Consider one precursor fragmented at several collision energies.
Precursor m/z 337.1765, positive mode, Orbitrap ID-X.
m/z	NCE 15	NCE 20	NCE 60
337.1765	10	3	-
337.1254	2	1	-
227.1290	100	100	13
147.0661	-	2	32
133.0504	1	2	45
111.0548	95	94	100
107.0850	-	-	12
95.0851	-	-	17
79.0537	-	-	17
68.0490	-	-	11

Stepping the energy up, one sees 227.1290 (C13H15N4+) lose its lead to 111.0548 (C5H7N2O+).
Adduct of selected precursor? [M+H]+. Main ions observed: 227.1290 C13H15N4+, 147.0661 C7H7N4+, 133.0504 C6H5N4+, 111.0548 C5H7N2O+, 107.0850 C8H11+, 95.0851 C7H11+, 79.0537 C6H7+. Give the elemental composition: C18H20N6O. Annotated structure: Cc1ccnc(OCC23CCCC2CN(c2nccc(C#N)n2)C3)n1.
